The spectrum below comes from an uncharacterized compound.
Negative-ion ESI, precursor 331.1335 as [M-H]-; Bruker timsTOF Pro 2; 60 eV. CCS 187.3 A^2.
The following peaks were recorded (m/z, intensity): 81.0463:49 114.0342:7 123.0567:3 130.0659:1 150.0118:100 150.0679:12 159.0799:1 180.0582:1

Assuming [M-H]-, what neutral mass results? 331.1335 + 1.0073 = 332.1408 Da.
Formula: C17H21ClN4O, +1.2 ppm, RDBE 9 (one of 60 candidates at 10 ppm).
Product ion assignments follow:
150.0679 C7H8N3O-, loss of C10H12ClN
150.0118 C8H5ClN-, loss of C9H15N3O
114.0342 C8H4N-, loss of C9H16ClN3O
81.0463 C4H5N2-, loss of C13H15ClN2O
Candidate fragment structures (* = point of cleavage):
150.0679 *CCN(*)C(=O)c1cc(C)n[nH]1
81.0463 *c1cc(C)n[nH]1
Solution: 4-(4-chlorophenyl)-2,2-dimethyl-1-(3-methyl-1H-pyrazole-5-carbonyl)piperazine (C17H21ClN4O), SMILES Cc1cc(C(=O)N2CCN(c3ccc(Cl)cc3)CC2(C)C)[nH]n1.
